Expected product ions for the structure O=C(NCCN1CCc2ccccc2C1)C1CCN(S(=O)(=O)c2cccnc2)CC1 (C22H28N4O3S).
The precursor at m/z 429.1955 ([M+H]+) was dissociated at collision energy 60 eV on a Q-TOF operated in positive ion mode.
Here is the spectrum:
big peaks (above 30% of base peak): 78.0340 [C5H4N+] 80.0496 [C5H6N+] 82.0654 [C5H8N+] 96.0446 [C5H6NO+] 98.0602 [C5H8NO+] 109.0764 [C6H9N2+] 112.0761 [C6H10NO+] 144.0119 [C5H6NO2S+] 153.1024 [C8H13N2O+] | mid-size peaks (5-30%): 134.0966 [C9H12N+] 139.0870 [C7H11N2O+] 154.1094 [C8H14N2O+]
Collision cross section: 195.7
